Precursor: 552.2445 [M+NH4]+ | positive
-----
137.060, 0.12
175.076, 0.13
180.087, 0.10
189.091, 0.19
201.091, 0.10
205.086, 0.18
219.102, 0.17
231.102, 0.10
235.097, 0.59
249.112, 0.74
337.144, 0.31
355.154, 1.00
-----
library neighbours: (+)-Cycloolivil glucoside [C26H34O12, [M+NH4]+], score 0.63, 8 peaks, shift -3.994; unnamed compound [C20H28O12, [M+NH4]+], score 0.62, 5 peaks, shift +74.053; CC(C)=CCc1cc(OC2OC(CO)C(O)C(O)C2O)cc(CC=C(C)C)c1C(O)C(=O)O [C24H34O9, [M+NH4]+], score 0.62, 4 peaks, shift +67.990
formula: C27H34O11
np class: Shikimates and Phenylpropanoids; Lignans; Furofuranoid lignans
smiles: COc1ccc(C2OCC3C(c4ccc(OC5OC(CO)C(O)C(O)C5O)c(OC)c4)OCC23)cc1OC
name: Phillyrin
main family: Oleaceae
instrument: Orbitrap ID-X
collision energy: 15% (normalized)
